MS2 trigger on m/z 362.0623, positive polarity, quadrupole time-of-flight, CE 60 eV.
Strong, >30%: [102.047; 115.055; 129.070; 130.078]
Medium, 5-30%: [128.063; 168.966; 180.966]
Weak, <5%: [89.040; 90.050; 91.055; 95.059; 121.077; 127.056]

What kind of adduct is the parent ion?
[M+H]+
Determine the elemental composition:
C15H16BrN5O
Report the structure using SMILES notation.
O=C(NC1(c2nnn[nH]2)CC1)C1(c2cccc(Br)c2)CCC1
Name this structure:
1-(3-bromophenyl)-N-[1-(1H-1,2,3,4-tetrazol-5-yl)cyclopropyl]cyclobutane-1-carboxamide
